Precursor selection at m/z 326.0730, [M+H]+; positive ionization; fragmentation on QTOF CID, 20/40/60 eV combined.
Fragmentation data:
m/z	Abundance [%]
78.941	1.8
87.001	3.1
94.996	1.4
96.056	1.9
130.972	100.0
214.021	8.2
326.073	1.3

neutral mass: 325.0652
precursor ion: C14H17ClN3O2S+
fragments: 214.021 C8H9ClN3S+; 130.972 C5H4ClS+
formula: C14H16ClN3O2S
rdbe: 8
groups: amide, thiophene, pyrazole, aryl chloride
smiles: C(=O)(CC1CCCO1)Nc1ccnn1Cc1ccc(Cl)s1
name: N-{1-[(5-chlorothiophen-2-yl)methyl]-1H-pyrazol-5-yl}-2-(oxolan-2-yl)acetamide
